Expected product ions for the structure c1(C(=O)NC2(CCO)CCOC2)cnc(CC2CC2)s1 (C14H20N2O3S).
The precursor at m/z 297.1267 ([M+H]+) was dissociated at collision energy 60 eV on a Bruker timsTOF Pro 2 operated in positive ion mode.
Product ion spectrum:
- s above 30% of base peak: 98.006, 99.014
- m 5-30%: 142.020, 125.029, 141.012, 113.017, 124.022, 140.054, 86.006
- w below 5%: 112.023, 77.038, 97.040, 94.066, 70.995
